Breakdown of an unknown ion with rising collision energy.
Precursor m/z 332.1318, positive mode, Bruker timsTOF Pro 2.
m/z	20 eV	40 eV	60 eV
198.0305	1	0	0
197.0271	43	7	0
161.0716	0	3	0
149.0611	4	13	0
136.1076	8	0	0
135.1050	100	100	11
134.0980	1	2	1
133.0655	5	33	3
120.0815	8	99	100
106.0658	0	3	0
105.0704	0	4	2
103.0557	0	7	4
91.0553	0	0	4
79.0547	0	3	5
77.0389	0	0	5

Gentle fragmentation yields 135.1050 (C9H13N+) as the main ion, while stronger fragmentation makes 120.0815 (C8H10N+) the main ion.
Question: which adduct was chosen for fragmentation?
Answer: [M+H]+
Question: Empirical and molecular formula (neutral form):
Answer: C18H21NO3S
Question: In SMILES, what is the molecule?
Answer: CCc1cccc(C)c1NS(=O)(=O)c1ccc2c(c1)CC(C)O2
